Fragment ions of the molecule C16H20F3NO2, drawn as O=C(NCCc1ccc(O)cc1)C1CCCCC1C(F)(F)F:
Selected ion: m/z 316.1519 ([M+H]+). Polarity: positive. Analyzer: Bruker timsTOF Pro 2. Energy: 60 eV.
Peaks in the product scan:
77.039|100%,
103.054|89%,
121.065|85%,
91.055|81%,
93.070|36%,
109.045|28%,
111.061|26%,
131.067|9%,
85.045|5%,
102.047|5%,
95.029|4%,
83.030|3%
